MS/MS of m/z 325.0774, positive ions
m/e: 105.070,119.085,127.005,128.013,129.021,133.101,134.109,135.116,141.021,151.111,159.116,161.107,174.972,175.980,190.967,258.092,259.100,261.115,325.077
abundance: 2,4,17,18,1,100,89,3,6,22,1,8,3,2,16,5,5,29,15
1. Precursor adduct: [M+H]+
2. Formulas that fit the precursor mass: C12H20O6S2 (0.0 ppm), C15H17ClN2O2S (+0.6 ppm), C23H13Cl (-1.4 ppm), C12H12N4O7 (-1.5 ppm), C9H12N10S2 (+4.1 ppm); 49 CHNOPSFCl formulas within 5 ppm
3. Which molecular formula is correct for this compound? C15H17ClN2O2S
4. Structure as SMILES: Cc1cc(C)c(C)c(S(=O)(=O)Nc2ccc(Cl)cn2)c1C
5. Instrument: Orbitrap ID-X
6. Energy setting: NCE 30
